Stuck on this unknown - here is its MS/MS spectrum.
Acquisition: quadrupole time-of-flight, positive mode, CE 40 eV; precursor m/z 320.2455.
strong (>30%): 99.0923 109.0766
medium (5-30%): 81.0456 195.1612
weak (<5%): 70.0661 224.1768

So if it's [M+H]+, the molecule itself is 320.2455 - 1.0073 = 319.2382 Da.
A 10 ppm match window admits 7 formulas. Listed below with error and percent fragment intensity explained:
C14H30FN5O2 -0.4 ppm, 41%
C15H34N3O2P -2.0 ppm, 41%
C17H29N5O +3.2 ppm, 100%
Fragment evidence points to C17H29N5O; deviation +3.2 ppm, 6 rings plus double bonds.
Can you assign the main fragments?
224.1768 C12H22N3O+, loss of C5H8N2
195.1612 C10H19N4+, loss of C7H11NO
109.0766 C6H9N2+, loss of C11H21N3O
99.0923 C5H11N2+, loss of C12H19N3O
81.0456 C4H5N2+, loss of C13H25N3O
70.0661 C4H8N+, loss of C13H22N4O
Likely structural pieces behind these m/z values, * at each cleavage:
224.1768 *CN1CCN(C(=O)NC2CCCCC2)CC1
195.1612 *N1CCN(Cc2nccn2CC)CC1
109.0766 *Cc1nccn1CC
99.0923 *CN1CCN(*)CC1
Confirmed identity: N-cyclohexyl-4-[(1-ethyl-1H-imidazol-2-yl)methyl]piperazine-1-carboxamide, C17H29N5O, CCn1ccnc1CN1CCN(C(=O)NC2CCCCC2)CC1
Exact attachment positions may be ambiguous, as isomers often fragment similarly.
